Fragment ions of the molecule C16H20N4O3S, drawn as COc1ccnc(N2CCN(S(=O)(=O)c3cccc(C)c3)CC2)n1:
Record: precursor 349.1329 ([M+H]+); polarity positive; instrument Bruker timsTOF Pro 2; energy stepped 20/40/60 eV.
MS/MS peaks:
+++ (30-100%): 126.0666 [C5H8N3O+], 349.1337 [C16H21N4O3S+] | ++ (5-30%): 70.0287, 109.0399 [C5H5N2O+], 138.0667 [C6H8N3O+], 139.0740, 152.0822 [C7H10N3O+], 164.0819 [C8H10N3O+]
CCS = 178.7
